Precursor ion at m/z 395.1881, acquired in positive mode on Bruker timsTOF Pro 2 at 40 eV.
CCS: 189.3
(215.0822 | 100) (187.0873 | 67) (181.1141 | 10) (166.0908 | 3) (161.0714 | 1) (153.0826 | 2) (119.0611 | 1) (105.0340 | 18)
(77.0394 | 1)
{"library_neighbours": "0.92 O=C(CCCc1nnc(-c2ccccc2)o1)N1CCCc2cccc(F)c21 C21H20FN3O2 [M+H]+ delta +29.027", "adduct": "[M+H]+", "neutral_mass": "394.1805", "formula": "C22H23FN4O2", "fragments": "215.0822 C12H11N2O2+; 181.1141 C10H14FN2+", "smiles": "n1nc(-c2ccccc2)oc1CCCC(=O)N1CCCN(C)c2ccc(F)cc21"}
